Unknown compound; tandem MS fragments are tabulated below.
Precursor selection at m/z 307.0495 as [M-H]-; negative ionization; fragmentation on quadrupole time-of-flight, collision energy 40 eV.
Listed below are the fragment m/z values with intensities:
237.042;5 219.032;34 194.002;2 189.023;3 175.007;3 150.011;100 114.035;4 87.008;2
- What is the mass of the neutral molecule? 308.0564
- Annotated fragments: 237.042 C11H10ClN2O2-, 219.032 C11H8ClN2O-, 150.011 C8H5ClN-, 114.035 C8H4N-
- Lost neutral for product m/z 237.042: C3H2O2
- Empirical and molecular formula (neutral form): C14H13ClN2O4
- What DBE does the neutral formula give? 9
- Which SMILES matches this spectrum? O=C(O)C1CN(C(=O)c2cc3cc(Cl)ccc3[nH]2)CCO1
